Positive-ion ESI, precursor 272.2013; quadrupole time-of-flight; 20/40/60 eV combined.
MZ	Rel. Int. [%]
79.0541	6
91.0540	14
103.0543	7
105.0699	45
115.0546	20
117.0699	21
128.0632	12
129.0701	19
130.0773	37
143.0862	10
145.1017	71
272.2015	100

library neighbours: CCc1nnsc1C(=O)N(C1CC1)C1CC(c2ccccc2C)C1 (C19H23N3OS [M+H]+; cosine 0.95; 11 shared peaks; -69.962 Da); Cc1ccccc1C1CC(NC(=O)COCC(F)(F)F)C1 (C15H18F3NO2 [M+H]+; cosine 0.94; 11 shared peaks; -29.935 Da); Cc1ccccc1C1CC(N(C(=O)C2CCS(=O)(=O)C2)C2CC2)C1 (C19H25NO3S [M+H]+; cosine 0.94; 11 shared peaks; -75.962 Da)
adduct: [M+H-H2O]+
neutral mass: 289.2042
formula: C18H27NO2
diagnostic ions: 91.0540 = benzyl/tropylium
groups: alcohol, secondary amine, benzene ring
smiles: Cc1cccc(C2CC(NCC3(CCO)CCOC3)C2)c1
name: 2-[3-({[3-(3-methylphenyl)cyclobutyl]amino}methyl)oxolan-3-yl]ethan-1-ol
